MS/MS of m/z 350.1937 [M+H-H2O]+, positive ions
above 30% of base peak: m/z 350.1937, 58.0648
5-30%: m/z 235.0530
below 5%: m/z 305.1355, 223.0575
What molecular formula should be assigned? C23H29NOS
Groups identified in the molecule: alcohol; tertiary amine; thioether; benzene ring
2D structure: c1cccc2c1CSc1ccccc1C2(O)C1CCCCC1CN(C)C
Putative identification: 11-)2-)(dimethylamino)methyl(cyclohexyl(-6H-benzo)c()1(benzothiepin-11-ol
Instrument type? Orbitrap ID-X
Energy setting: NCE 20
